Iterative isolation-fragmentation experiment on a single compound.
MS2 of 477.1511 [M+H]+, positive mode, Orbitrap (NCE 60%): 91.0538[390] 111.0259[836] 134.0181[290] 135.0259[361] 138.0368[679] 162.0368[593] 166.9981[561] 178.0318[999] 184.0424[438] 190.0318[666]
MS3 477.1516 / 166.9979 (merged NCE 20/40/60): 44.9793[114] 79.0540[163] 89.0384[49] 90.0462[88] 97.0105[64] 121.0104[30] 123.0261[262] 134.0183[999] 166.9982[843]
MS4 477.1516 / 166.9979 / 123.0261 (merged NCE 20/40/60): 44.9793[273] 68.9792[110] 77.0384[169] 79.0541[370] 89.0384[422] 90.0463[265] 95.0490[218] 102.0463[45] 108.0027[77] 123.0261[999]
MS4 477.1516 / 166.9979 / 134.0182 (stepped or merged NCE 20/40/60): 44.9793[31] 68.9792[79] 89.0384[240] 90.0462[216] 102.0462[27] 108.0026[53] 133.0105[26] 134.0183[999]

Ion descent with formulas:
C23H29N2O5S2+, minus C15H22N2O5 gives C8H7S2+, minus CS gives C7H7S+
C23H29N2O5S2+, minus C15H22N2O5 gives C8H7S2+, minus HS gives C8H6S+
{"formula": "C23H28N2O5S2", "class": "Organic acids and derivatives > Carboxylic acids and derivatives > Amino acids, peptides, and analogues", "smiles": "CCOC(=O)C(CCc1ccccc1)NC1CSC(c2cccs2)CN(CC(=O)O)C1=O", "name": "Temocapril"}
